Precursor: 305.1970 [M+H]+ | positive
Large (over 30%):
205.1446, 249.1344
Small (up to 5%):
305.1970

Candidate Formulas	C16H24N4O2 (-0.7 ppm), C9H24N10S (-2.9 ppm), C9H21FN10O (+4.4 ppm), C13H25FN4O3 (-4.4 ppm); 8 CHNOPSFCl formulas within 5 ppm
Formula	C16H24N4O2
Precursor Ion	C16H25N4O2+
Fragments	249.1344 C12H17N4O2+, 205.1446 C11H17N4+
Smiles	O=C(OC(C)(C)C)N1CC2CN(c3cc(C)ncn3)CC2C1
Instrument	Orbitrap ID-X
Collision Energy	30% (normalized)
